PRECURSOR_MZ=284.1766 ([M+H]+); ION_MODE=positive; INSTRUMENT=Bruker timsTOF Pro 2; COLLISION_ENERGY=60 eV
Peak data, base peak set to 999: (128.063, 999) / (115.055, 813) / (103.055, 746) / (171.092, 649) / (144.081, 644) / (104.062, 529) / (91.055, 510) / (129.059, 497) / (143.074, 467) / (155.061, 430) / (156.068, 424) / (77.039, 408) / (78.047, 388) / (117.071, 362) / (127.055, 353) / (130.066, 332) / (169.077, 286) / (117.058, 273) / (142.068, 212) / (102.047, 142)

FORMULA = C17H21N3O
NAME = 2-cyclopropyl-N-{[2-methyl-4-(1H-pyrazol-1-yl)phenyl]methyl}propanamide
SMILES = Cc1cc(-n2cccn2)ccc1CNC(=O)C(C)C1CC1
